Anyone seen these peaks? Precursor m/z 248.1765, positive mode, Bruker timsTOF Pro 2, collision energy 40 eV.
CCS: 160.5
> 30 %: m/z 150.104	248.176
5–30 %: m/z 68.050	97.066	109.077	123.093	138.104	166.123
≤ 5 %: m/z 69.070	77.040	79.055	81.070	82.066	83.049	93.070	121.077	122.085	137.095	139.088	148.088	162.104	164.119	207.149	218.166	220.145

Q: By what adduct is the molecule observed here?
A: [M+H]+
Q: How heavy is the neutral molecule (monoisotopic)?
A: 247.1685
Q: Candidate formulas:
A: C14H21N3O (+3.1 ppm), C12H26NO2P (-3.6 ppm), C13H26ClNO (-4.3 ppm); 5 CHNOPSFCl formulas within 10 ppm
Q: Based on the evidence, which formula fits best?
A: C14H21N3O
Q: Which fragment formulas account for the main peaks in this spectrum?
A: 150.104 C8H12N3+; 138.104 C7H12N3+; 123.093 C7H11N2+; 109.077 C6H9N2+; 68.050 C4H6N+
Q: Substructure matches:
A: pyrrolidine, pyrimidine
Q: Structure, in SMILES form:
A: Cc1nc(C)c(C)c(N2CCC3(CCOC3)C2)n1
